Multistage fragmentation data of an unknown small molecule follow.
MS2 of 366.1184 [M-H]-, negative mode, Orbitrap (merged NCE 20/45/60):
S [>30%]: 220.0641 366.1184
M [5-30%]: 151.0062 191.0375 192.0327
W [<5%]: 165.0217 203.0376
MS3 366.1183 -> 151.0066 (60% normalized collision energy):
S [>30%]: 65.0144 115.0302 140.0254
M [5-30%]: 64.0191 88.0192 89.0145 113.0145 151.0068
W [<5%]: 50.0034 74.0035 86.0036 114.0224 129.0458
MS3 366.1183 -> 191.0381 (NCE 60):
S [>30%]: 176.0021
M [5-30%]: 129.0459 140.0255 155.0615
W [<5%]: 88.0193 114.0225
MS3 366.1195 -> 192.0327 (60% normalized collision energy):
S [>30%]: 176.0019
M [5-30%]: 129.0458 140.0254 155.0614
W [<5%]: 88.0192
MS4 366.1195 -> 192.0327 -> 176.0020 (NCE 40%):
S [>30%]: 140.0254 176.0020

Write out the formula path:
C18H19ClF2N3O- -(C11H15F2NO)-> C7H4ClN2-
C18H19ClF2N3O- -(C8H11F2NO)-> C10H8ClN2-
C18H19ClF2N3O- -(C9H12F2O)-> C9H7ClN3- -(CH4)-> C8H3ClN3-
Based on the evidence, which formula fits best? C18H20ClF2N3O
SMILES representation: O=C(C1CCC(F)(F)CC1)N1CCCC1c1nc2ccc(Cl)cc2[nH]1
